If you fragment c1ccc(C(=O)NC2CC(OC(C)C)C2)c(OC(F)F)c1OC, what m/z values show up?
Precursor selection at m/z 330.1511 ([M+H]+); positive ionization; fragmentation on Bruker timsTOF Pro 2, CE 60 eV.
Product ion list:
major (over 30%):
77.039 108.021 110.017 119.013 [C7H3O2+] 136.016 138.012 [C7H3FO2+] 151.039 [C8H7O3+]
moderate (5 to 30%):
73.046 75.024 80.050 91.019 93.034 [C6H5O+] 95.030 97.045 105.034 [C7H5O+] 123.024 [C7H4FO+] 123.044 [C7H7O2+] 135.032 [C7H5NO2+] 153.035
minor (up to 5%):
82.022
CCS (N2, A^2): 172.4
